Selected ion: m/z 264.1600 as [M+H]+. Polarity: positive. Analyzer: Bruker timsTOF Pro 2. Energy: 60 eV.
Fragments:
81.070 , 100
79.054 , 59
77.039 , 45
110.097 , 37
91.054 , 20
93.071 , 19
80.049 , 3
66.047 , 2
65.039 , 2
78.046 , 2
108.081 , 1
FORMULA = C15H21NO3
SMILES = O=C(C1CC2CC2C1)N1CC2CCCC2(C(=O)O)C1
